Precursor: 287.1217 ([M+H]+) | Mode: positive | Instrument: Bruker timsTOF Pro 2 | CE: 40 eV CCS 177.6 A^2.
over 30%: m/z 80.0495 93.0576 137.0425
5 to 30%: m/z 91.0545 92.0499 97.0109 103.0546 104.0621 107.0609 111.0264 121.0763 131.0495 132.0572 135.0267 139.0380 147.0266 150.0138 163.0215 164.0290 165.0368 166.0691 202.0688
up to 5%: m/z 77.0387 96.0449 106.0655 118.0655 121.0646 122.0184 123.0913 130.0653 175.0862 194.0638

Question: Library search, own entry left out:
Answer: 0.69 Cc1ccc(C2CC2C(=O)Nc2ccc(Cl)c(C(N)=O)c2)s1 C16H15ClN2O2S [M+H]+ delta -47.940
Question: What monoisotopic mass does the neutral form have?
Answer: 286.1140
Question: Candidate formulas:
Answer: C16H18N2OS (+1.5 ppm), C21H15F (-4.7 ppm), C18H19ClO (+6.9 ppm); 34 CHNOPSFCl formulas within 10 ppm
Question: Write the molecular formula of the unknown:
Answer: C16H18N2OS
Question: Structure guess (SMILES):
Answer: Cc1ccc(C2CC2C(=O)N(C)Cc2ccncc2)s1
